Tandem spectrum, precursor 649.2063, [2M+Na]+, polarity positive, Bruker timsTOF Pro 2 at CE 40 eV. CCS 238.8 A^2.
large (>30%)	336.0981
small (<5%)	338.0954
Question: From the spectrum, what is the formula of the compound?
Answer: C15H20ClNO4
